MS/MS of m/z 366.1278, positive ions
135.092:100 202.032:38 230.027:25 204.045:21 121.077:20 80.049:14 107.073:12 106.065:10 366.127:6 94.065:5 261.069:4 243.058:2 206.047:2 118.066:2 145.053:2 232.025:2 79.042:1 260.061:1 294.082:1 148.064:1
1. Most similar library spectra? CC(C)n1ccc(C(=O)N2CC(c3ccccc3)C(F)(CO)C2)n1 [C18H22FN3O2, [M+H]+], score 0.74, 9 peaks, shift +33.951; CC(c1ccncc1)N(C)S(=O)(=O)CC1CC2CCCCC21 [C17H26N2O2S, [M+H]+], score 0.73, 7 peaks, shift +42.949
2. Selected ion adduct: [M+H]+
3. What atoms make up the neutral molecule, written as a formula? C20H19N3O2S
4. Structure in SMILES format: CC(c1ccncc1)N(C)C(=O)c1cnc(-c2ccc3c(c2)CCO3)s1
5. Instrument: Bruker timsTOF Pro 2
6. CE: 40 eV
7. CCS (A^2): 199.5
